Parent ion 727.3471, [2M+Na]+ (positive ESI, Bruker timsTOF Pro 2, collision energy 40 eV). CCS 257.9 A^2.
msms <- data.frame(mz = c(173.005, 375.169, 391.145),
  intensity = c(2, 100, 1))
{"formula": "C21H24N2O3", "rdbe": "11"}
